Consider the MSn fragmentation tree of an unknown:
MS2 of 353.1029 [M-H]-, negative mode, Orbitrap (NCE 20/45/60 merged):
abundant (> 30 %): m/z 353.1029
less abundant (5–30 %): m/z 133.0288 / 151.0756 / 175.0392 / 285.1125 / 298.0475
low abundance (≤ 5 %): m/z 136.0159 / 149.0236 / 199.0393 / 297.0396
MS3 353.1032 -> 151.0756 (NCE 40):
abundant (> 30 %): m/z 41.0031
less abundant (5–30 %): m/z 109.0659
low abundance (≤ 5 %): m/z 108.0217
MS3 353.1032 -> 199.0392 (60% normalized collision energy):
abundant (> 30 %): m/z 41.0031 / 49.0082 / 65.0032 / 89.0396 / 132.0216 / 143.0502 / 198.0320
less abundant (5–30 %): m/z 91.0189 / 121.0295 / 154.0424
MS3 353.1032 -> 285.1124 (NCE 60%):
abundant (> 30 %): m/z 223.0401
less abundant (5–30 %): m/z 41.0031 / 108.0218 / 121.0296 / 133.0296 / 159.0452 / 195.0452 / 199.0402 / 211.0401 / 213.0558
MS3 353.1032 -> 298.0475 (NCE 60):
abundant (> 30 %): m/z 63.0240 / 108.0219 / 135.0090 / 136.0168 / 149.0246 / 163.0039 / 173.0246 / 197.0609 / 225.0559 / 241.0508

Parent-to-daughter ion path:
C20H17O6- -(C8H10O3)-> C12H7O3-
C20H17O6- -(C4H7)-> C16H10O6-
formula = C20H18O6
name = 2,3-Dehydrokievitone
smiles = c1(=O)c(-c2ccc(O)cc2O)coc2c(CC=C(C)C)c(O)cc(O)c12
